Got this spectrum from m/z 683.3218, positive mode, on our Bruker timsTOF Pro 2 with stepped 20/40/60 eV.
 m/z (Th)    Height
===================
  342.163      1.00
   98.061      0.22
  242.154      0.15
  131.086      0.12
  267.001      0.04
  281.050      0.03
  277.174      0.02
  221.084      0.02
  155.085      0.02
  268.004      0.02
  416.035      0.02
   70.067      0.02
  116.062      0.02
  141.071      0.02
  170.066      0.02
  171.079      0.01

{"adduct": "[2M+H]+", "neutral_mass": "341.1562", "formula": "C19H23N3OS", "precursor_ion": "C38H47N6O2S2+", "fragments": "342.163 C19H24N3OS+; 242.154 C16H20NO+; 131.086 C10H11+; 98.061 C5H8NO+", "smiles": "Cc1nnsc1C(=O)N1CCCC1CC1CCCc2ccccc21"}
